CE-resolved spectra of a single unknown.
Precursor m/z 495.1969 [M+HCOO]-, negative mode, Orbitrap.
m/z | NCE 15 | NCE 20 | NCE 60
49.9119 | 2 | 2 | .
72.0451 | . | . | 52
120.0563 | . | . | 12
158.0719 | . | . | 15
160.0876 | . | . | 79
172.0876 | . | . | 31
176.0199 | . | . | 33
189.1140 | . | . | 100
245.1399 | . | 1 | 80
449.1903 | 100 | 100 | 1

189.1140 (C10H13N4-) becomes the base peak at high energy, while 449.1903 (C21H24F3N6O2-) holds that role at low energy.
Assign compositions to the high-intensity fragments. 449.1903 C21H24F3N6O2-, 245.1399 C13H17N4O-, 189.1140 C10H13N4-, 172.0876 C10H10N3-, 160.0876 C9H10N3-, 158.0719 C9H8N3-, 120.0563 C6H6N3-, 72.0451 C3H6NO-. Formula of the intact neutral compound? C21H25F3N6O2. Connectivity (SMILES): CCC(=O)N1CCC(Nc2ncnc3c2CN(c2cnc(OC)c(C(F)(F)F)c2)CC3)C1. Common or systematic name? Leniolisib.
